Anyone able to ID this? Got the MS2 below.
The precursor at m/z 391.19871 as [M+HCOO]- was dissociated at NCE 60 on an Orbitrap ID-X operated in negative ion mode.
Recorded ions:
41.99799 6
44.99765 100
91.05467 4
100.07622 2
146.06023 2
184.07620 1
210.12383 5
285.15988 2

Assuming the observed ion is [M+HCOO]-, M is 391.19871 - 44.9982 = 346.2005 Da.
With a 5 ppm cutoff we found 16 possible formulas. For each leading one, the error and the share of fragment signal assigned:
C18H26N4O3 0.0 ppm, 100%
C11H26N10OS -1.9 ppm, 100%
C13H27ClN8O +2.5 ppm, 98%
C12H27N8O2P +3.0 ppm, 100%
C11H23FN10O2 +4.5 ppm, 99%
Coverage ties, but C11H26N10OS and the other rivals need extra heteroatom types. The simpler C18H26N4O3 is right (0.0 ppm; RDBE 8).
Fragment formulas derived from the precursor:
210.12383 C10H16N3O2-, loss of C9H11NO3
91.05467 C7H7-, loss of C12H20N4O5
41.99799 CNO-, loss of C18H27N3O4; cyanate
Fragments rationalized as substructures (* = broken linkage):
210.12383 *NC(*)C(=O)NCC1CN2CCCC2CO1
91.05467 *Cc1ccccc1
Assigned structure NC(=O)NC(Cc1ccccc1)C(=O)NCC1CN2CCCC2CO1; molecular formula C18H26N4O3.
